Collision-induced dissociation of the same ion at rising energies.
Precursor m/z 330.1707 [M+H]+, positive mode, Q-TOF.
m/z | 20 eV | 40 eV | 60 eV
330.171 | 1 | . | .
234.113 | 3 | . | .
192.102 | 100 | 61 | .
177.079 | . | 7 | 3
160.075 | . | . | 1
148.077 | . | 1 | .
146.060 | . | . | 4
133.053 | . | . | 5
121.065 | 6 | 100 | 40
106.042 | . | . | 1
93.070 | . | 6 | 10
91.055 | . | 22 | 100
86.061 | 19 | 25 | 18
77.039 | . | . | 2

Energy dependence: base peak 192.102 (C11H14NO2+) at low CE -> 91.055 (C7H7+) at high CE.
Can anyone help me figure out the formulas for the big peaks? 192.102 C11H14NO2+, 121.065 C8H9O+, 93.070 C7H9+, 91.055 C7H7+, 86.061 C4H8NO+. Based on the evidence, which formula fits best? C19H23NO4. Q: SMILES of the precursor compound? CCc1ccc(C2COCCN2C(=O)Cc2ccccc2OC)o1.
